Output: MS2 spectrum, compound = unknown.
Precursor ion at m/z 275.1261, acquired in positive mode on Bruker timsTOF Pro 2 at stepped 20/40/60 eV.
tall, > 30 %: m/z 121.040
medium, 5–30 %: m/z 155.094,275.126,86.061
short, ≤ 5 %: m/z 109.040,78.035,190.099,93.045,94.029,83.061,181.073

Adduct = [M+H]+
Formula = C12H14N6O2
Smiles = O=C(Nc1cccnc1)N1CC(O)C(n2ccnn2)C1
